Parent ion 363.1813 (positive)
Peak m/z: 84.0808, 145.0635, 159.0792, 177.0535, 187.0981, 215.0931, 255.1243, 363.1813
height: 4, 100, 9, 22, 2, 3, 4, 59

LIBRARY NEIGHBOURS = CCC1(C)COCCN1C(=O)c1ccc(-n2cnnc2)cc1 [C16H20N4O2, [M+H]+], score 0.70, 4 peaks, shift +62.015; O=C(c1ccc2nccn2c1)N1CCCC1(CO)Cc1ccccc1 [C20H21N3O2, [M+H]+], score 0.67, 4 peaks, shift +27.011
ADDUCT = [M+H]+
NEUTRAL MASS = 362.1743
CANDIDATE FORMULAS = C21H30OS2 (+0.6 ppm), C21H22N4O2 (-0.7 ppm), C14H22N10S (-2.6 ppm), C9H25F2N8O3P (-4.2 ppm); 33 CHNOPSFCl formulas within 5 ppm
FORMULA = C21H22N4O2
FRAGMENTS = 255.1243 C14H15N4O+, 215.0931 C11H11N4O+, 145.0635 C8H7N3+, 84.0808 C5H10N+
GROUPS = amide, alcohol, benzene ring, piperidine
SMILES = O=C(c1ccc(-n2cnnc2)cc1)N1CCC(C(O)c2ccccc2)CC1
INSTRUMENT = Orbitrap ID-X
COLLISION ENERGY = NCE 20/60 merged
